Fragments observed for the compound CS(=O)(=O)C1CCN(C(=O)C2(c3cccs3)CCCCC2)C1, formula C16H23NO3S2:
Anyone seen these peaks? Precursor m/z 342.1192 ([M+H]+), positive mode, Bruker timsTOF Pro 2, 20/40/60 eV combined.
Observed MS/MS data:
| m/z | Intensität | Zuordnung |
| ---: | ---: | ---: |
| 165.0741 | 1.00 | C10H13S+ |
| 97.0112 | 0.77 | C5H5S+ |
| 150.0595 | 0.08 | C5H12NO2S+ |
| 342.1198 | 0.07 | C16H24NO3S2+ |
| 81.0709 | 0.06 | C6H9+ |
| 123.0269 | 0.04 | C7H7S+ |
